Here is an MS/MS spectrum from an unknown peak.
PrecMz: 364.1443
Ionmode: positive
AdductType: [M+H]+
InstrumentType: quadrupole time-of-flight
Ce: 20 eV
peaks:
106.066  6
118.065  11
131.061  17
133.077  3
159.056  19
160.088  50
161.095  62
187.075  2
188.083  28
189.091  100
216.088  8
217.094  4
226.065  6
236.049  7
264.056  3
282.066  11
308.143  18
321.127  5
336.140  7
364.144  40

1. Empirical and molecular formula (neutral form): C16H21N5O3S
2. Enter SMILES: O=S(=O)(Cc1cccc(NC(=O)Cn2cnnn2)c1)C1CCCCC1
